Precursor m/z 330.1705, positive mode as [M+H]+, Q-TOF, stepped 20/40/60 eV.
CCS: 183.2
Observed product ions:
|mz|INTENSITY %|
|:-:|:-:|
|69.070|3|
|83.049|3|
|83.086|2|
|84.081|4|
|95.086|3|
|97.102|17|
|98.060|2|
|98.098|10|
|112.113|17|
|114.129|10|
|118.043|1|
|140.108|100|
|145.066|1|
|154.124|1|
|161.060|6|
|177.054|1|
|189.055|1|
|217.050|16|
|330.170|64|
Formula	C19H23NO4
Smiles	COc1ccc2c(CC(=O)N3CC(C)CC(C)C3)cc(=O)oc2c1
